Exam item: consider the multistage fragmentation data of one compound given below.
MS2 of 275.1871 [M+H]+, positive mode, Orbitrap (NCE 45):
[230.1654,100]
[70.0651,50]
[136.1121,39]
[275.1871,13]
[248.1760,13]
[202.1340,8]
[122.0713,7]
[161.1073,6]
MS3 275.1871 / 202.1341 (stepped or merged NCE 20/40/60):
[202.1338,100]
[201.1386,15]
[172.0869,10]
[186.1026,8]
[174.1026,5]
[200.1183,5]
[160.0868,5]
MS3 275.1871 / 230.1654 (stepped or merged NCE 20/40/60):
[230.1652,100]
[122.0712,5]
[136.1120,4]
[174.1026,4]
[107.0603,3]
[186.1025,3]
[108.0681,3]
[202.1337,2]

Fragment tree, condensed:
C15H23N4O+, minus C3H7NO gives C12H16N3+
C15H23N4O+, minus CH3NO gives C14H20N3+
Question: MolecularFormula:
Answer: C15H22N4O
Question: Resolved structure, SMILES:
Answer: NC(=O)c1cc(N2CCC(C3CCCN3)CC2)ccn1
